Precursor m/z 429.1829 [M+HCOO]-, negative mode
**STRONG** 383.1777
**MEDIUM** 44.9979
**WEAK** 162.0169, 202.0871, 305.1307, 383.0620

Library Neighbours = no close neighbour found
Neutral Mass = 384.1849
Candidate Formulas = C15H33N2O5PS (-0.2 ppm), C22H25FN2O3 (-0.6 ppm), C14H29FN4O5S (+1.1 ppm), C18H29F4O2P (+1.5 ppm), C16H26FN6O2P (+2.1 ppm); 40 CHNOPSFCl formulas within 5 ppm
Formula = C22H25FN2O3
Smiles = O=C(NCC1(C(O)c2ccccc2)CC1)c1cc(F)ccc1N1CCOCC1
Instrument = Orbitrap ID-X
Collision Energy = NCE 20%
